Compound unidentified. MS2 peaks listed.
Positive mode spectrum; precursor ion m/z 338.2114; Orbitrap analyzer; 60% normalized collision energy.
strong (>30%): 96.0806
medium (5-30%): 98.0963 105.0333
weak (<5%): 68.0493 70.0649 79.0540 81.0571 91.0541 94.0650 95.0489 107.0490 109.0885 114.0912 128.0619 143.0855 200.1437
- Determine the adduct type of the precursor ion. [M+H]+
- Formula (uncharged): C22H27NO2
- Compound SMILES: CN1C(CC(=O)c2ccccc2)CCCC1CC(O)c1ccccc1
- Identified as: lobeline
- Taxonomic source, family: Campanulaceae
